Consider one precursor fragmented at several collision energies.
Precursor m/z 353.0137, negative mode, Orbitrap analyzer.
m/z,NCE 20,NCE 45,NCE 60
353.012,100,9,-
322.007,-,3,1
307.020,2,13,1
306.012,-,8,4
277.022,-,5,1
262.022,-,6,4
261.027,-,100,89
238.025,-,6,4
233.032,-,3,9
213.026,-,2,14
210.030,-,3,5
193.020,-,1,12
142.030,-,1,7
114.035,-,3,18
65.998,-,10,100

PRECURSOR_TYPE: [M-H]-. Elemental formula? C13H5F3N4O5. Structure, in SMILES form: N#Cc1c(C(F)(F)F)c([N+](=O)[O-])c(-c2cccc([N+](=O)[O-])c2)[nH]c1=O. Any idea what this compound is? SynuClean-D.
